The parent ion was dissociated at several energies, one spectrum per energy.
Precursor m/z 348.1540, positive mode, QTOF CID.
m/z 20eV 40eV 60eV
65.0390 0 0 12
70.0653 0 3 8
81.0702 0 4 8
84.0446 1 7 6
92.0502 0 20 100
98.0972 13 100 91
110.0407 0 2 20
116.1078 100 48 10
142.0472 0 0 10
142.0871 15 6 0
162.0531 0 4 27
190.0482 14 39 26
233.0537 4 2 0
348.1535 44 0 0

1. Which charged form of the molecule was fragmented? [M+H]+
2. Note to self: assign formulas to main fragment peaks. 190.0482 C8H7F3NO+; 162.0531 C7H7F3N+; 142.0871 C7H12NO2+; 116.1078 C6H14NO+; 98.0972 C6H12N+; 65.0390 C5H5+
3. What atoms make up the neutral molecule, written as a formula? C15H20F3N3O3
4. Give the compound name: 2,6-dimethyl-N-{[2-(2,2,2-trifluoroethoxy)pyridin-3-yl]methyl}morpholine-4-carboxamide
5. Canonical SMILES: CC1CN(C(=O)NCc2cccnc2OCC(F)(F)F)CC(C)O1
